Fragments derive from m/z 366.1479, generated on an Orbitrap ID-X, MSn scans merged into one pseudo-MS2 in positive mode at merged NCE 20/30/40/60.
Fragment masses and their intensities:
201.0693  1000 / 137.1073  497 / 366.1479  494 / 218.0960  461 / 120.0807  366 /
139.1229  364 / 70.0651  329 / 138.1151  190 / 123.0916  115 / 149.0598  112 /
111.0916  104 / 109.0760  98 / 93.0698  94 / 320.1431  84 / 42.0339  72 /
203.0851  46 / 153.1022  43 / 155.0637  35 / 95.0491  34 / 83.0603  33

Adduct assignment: [M+H]+
What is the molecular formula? C17H23N3O4S
Which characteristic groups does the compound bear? carboxylic acid, sulfonamide, benzene ring, pyrazole
Structural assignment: CCc1nn(C)c(CC)c1S(=O)(=O)NC(C(=O)O)c1cccc(C)c1
